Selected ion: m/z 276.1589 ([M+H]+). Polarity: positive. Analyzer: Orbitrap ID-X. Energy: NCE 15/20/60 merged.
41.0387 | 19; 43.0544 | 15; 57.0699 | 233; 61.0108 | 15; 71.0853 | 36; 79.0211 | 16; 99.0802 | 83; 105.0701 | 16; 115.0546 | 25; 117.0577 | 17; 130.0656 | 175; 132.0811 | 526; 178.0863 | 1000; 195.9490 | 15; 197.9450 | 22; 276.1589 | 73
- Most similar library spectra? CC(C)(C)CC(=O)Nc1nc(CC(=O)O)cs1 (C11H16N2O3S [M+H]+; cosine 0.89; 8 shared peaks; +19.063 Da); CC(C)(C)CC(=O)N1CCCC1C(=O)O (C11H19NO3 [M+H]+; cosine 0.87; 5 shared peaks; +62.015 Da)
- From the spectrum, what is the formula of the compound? C16H21NO3
- Which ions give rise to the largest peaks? 178.0863 C10H12NO2+, 132.0811 C9H10N+, 57.0699 C4H9+
- Contained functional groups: carboxylic acid; amide; benzene ring
- Structure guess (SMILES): C(C)(C)(C)CC(=O)N1Cc2ccccc2CC1C(=O)O
